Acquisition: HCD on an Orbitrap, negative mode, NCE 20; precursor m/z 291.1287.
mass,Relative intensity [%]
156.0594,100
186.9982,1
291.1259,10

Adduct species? [M-H]-
Provide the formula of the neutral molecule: C14H20N4OS
RDB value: 7
Predicted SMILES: Cc1cc(C)c(CNc2nc(C(C)(C)C)ns2)c(=O)[nH]1
